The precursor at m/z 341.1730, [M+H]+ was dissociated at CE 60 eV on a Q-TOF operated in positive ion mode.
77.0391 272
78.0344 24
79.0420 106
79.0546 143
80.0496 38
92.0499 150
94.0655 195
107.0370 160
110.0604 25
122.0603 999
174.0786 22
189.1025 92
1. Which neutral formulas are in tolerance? C19H23F3O2 (+2.1 ppm), C16H25ClN4O2 (-2.6 ppm), C17H20N6O2 (+2.8 ppm), C16H30ClFO2S (+5.3 ppm), C22H22F2O (+5.4 ppm); 49 CHNOPSFCl formulas within 10 ppm
2. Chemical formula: C17H20N6O2
3. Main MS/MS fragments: 122.0603 C7H8NO+, 94.0655 C6H8N+, 92.0499 C6H6N+, 79.0420 C5H5N+, 77.0391 C6H5+
4. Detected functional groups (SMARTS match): methoxy; tertiary amine; pyridine; pyrrolidine
5. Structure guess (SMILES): COc1cccc(CN2CC(OC)CC2c2nnc3cnccn23)n1
